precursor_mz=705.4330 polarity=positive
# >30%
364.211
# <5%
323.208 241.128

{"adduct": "[2M+Na]+", "formula": "C19H27N5O", "precursor_ion": "C38H54N10NaO2+", "fragments": "364.211 C19H27N5NaO+", "instrument": "Bruker timsTOF Pro 2", "collision_energy": "40 eV", "ccs": "272.0"}
